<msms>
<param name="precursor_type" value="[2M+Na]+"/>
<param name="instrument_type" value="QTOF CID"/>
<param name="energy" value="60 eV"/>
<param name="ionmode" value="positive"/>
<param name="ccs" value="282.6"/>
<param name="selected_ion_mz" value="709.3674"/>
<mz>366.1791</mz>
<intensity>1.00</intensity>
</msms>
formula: C19H25N3O3
fragments: 366.1791 C19H25N3NaO3+
